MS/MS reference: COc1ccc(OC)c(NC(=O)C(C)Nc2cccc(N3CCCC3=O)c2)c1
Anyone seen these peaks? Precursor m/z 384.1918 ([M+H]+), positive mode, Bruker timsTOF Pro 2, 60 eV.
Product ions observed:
203.1190(100.0) C12H15N2O+; 185.1083(21.3) C12H13N2+; 147.0928(16.5) C9H11N2+; 106.0662(14.5) C7H8N+; 118.0661(8.5) C8H8N+; 135.0926(7.3) C8H11N2+; 117.0594(6.4) C8H7N+; 161.0832(5.9) C10H11NO+; 91.0554(4.3) C7H7+; 119.0613(4.1) C7H7N2+; 160.0768(3.9) C10H10NO+; 132.0691(3.8) C8H8N2+; 159.0934(3.7) C10H11N2+; 143.0739(3.3) C10H9N+; 145.0772(3.1) C9H9N2+; 130.0660(3.1) C9H8N+; 119.0738(2.3) C8H9N+; 121.0787(2.3) C7H9N2+; 175.1235(2.2) C11H15N2+
Collision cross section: 194.0
